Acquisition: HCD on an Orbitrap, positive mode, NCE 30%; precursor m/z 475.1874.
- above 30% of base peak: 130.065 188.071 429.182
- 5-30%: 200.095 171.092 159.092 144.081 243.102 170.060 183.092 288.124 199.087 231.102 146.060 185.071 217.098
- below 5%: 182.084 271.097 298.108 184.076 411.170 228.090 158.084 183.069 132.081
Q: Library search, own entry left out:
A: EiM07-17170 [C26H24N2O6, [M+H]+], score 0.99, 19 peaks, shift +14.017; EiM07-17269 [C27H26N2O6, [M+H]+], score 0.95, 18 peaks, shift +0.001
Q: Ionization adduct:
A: [M+H]+
Q: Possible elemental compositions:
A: C20H31F5N2OS2 (+0.7 ppm), C16H31FN4O9S (+1.2 ppm), C27H26N2O6 (+2.2 ppm), C26H35O2PS2 (-3.1 ppm); 146 CHNOPSFCl formulas within 5 ppm
Q: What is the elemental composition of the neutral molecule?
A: C27H26N2O6
Q: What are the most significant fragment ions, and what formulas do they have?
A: 429.182 C26H25N2O4+, 200.095 C12H12N2O+, 188.071 C11H10NO2+, 171.092 C11H11N2+, 130.065 C9H8N+
Q: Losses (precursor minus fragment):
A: CH2O2 (formic acid (or H2O + CO)) to 429.182
Q: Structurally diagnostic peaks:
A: 159.092 = tryptophan immonium; 130.065 = indolylmethyl (quinolinium)
Q: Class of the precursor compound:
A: Organic acids and derivatives > Carboxylic acids and derivatives
Q: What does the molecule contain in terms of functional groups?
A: carboxylic acid, amide, benzene ring, indole
Q: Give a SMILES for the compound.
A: O=C(O)C(Cc1c[nH]c2ccccc12)NC(=O)COc1ccc2c3c(c(=O)oc2c1C)CCCC3
Q: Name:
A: EiM07-17243
